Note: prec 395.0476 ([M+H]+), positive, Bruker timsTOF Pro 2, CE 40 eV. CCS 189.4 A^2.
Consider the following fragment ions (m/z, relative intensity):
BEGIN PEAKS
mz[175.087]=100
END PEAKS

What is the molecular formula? C17H15ClN2O5S
Predicted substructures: carboxylic acid, lactam, aniline nitrogen, sulfonamide, benzene ring, aryl chloride
Annotation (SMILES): CN1CCc2c(NS(=O)(=O)c3ccc(C(=O)O)cc3Cl)cccc2C1=O
